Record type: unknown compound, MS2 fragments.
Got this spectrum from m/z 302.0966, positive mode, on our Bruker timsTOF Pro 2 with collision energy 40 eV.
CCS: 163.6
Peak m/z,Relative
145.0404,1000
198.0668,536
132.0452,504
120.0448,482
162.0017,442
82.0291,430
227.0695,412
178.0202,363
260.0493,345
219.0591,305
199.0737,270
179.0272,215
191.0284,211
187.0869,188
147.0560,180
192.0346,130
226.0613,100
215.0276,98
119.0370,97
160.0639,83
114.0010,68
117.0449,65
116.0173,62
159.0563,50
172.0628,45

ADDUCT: [M+H]+
FORMULA: C15H15N3O2S
SMILES: CCCn1c(SCc2ccon2)nc2ccccc2c1=O
